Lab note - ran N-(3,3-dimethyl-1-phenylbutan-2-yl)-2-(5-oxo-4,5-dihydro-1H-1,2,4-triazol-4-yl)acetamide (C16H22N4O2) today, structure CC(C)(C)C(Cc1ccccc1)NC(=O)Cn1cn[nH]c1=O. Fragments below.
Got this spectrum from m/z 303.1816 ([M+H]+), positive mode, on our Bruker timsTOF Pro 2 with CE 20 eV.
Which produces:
{"peakList": [[91.0543, 24, "C7H7+"], [98.0349, 9, "C3H4N3O+"], [105.0699, 100, "C8H9+"], [125.0464, 6, "C4H5N4O+"], [126.0302, 63, "C4H4N3O2+"], [143.0571, 100, "C4H7N4O2+"], [161.1331, 7, "C12H17+"], [178.1594, 11, "C12H20N+"], [303.1816, 59, "C16H23N4O2+"]]}
Ion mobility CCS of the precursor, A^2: 168.9
